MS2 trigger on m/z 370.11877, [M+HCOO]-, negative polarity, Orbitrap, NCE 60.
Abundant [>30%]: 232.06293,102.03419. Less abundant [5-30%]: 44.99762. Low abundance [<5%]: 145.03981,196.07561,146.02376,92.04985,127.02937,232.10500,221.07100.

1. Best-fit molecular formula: C21H15N3O
2. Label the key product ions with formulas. 232.06293 C15H8N2O-; 196.07561 C13H10NO-; 145.03981 C8H5N2O-; 102.03419 C7H4N-
3. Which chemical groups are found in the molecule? amide; nitrile; benzene ring
4. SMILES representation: N#Cc1ccc(C=Nc2ccccc2C(=O)Nc2ccccc2)cc1
